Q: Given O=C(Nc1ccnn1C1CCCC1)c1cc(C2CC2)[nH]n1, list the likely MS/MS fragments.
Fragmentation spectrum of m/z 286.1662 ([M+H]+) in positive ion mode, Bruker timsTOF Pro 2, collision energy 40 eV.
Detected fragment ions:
+++, >30%:
135.0560 [C7H7N2O+]
++, 5-30%:
200.0940 [C10H10N5+]	77.0396
